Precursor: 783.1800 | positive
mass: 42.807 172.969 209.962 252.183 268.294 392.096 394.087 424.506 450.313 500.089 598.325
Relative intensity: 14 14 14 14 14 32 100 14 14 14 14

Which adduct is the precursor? [2M+H]+. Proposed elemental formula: C19H19Cl2N3O2. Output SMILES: CCc1cc(C(=O)NCCc2c(C)[nH]c3c(Cl)ccc(Cl)c23)cc(=O)[nH]1. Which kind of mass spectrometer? Bruker timsTOF Pro 2. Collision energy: 20 eV. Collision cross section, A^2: 244.4.
